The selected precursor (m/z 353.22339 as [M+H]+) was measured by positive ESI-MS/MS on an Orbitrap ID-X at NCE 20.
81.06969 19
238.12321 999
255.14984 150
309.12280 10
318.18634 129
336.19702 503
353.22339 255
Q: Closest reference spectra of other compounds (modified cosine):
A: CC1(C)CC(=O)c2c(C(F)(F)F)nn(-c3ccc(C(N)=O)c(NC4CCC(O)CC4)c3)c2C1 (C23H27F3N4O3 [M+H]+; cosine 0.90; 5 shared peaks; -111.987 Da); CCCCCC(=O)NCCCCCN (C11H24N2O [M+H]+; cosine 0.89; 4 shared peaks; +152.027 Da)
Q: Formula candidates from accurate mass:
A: C22H28N2O2 (+2.9 ppm), C12H26F2N8O2 (+4.1 ppm), C19H32ClF3 (+4.7 ppm); 16 CHNOPSFCl formulas within 5 ppm
Q: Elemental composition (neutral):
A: C22H28N2O2
Q: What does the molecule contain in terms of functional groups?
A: amide; alcohol; aniline nitrogen; benzene ring
Q: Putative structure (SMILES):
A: CC(C)c1ccc(-c2ccc(NC3CCC(O)CC3)c(C(N)=O)c2)cc1
Q: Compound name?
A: Grp94 Inhibitor-1
